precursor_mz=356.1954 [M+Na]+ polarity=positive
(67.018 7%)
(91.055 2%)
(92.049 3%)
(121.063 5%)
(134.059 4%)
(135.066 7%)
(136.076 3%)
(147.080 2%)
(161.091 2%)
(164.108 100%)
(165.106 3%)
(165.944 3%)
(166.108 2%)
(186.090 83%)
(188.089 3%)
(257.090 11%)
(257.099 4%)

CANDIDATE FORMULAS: C11H27N9OS (+0.8 ppm), C18H27N3O3 (+2.8 ppm), C13H28ClN7O (+5.4 ppm), C13H27F4N3O2 (+6.7 ppm), C15H31N3O3S (-7.3 ppm); 17 CHNOPSFCl formulas within 10 ppm
FORMULA: C18H27N3O3
SMILES: c1(NC(C)C(=O)NC(=O)NC2CCCCC2)ccccc1OCC
INSTRUMENT: Bruker timsTOF Pro 2
COLLISION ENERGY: 40 eV
CCS: 198.1
